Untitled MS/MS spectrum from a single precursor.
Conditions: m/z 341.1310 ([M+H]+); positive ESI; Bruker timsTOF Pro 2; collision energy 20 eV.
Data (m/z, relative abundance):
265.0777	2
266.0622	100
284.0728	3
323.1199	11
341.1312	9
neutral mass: 340.1223
precursor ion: C19H18FN2O3+
fragments: 323.1199 C19H16FN2O2+; 266.0622 C16H9FNO2+
neutral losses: H2O (water) to 323.1199
formula: C19H17FN2O3
rdbe: 12
groups: amide, alcohol, benzene ring, aryl fluoride
smiles: CC(CO)NC(=O)c1ccccc1-c1ncc(-c2ccccc2F)o1
